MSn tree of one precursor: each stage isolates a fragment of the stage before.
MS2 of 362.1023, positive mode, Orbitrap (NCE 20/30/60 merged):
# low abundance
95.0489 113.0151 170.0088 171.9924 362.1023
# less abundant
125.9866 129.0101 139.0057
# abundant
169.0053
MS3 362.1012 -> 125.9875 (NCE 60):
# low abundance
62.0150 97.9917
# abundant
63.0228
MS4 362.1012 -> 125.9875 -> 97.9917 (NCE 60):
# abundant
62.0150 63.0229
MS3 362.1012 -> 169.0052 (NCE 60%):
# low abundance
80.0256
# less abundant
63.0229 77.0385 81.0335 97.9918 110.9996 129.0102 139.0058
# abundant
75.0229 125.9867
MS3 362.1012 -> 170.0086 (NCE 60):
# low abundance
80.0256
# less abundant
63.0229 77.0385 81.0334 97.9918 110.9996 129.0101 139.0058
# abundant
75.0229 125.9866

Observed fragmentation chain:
C16H17ClN5O3+ -(C10H14N5O2)-> C6H3ClO+ -(CO)-> C5H3Cl+
C16H17ClN5O3+ -(C8H11N5O)-> C8H6ClO2+
ADDUCT: [M+H]+
FORMULA: C16H16ClN5O3
SMILES: COc1ccc(Cl)cc1C(=O)Nc1nnc(-c2ccnn2C(C)C)o1
